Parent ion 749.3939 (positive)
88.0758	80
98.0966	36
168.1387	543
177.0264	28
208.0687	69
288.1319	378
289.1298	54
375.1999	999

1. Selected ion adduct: [2M+H]+
2. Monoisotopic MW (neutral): 374.1930
3. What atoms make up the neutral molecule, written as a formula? C17H25F3N4O2
4. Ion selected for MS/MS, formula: C34H51F6N8O4+
5. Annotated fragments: 375.1999 C17H26F3N4O2+; 288.1319 C13H17F3N3O+; 208.0687 C7H9F3N3O+; 168.1387 C10H18NO+; 98.0966 C6H12N+; 88.0758 C4H10NO+
6. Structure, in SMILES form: CCCC(=O)NC1CCC(N(C)C(=O)c2cnn(C)c2C(F)(F)F)CC1
7. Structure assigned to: N-(4-butanamidocyclohexyl)-N,1-dimethyl-5-(trifluoromethyl)-1H-pyrazole-4-carboxamide
8. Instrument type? Bruker timsTOF Pro 2
9. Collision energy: stepped 20/40/60 eV
10. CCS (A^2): 271.1
